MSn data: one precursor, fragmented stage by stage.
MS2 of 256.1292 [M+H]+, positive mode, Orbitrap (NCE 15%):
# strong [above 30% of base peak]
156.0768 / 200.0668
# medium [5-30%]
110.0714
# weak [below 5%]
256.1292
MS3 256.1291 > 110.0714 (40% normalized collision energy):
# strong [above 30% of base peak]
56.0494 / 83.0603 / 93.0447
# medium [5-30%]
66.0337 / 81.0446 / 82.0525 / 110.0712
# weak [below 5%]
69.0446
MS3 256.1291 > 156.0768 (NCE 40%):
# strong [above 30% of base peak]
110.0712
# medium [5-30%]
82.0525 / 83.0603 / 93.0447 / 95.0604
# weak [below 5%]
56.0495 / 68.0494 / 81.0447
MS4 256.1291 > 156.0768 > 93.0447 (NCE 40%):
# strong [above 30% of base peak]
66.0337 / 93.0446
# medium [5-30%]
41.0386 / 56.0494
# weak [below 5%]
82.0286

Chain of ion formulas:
C11H18N3O4+ -(C6H10O4)-> C5H8N3+
C11H18N3O4+ -(C5H8O2)-> C6H10N3O2+ -(CH5NO2)-> C5H5N2+
State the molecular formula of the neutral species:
C11H17N3O4
Give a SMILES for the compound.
CC(C)(C)OC(=O)NC(Cc1cnc[nH]1)C(=O)O
Common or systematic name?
Boc-His-OH
